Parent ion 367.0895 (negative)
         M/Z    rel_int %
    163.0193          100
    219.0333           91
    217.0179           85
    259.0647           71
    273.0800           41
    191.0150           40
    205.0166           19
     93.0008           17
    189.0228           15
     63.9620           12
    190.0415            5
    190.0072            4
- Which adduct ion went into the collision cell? [M-H]-
- Uncharged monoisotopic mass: 368.0961
- Suggest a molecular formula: C17H21ClN2O3S
- Product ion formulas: 273.0800 C15H14ClN2O-, 259.0647 C14H12ClN2O-, 219.0333 C11H8ClN2O-, 217.0179 C11H6ClN2O-, 205.0166 C10H6ClN2O-, 189.0228 C10H6ClN2-, 93.0008 C2H5O2S-, 63.9620 O2S-
- Structure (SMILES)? CCS(=O)(=O)C1CCN(C(=O)c2c(C)[nH]c3ccc(Cl)cc23)CC1
- Instrument: Bruker timsTOF Pro 2
- Energy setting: 60 eV
- CCS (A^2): 185.0
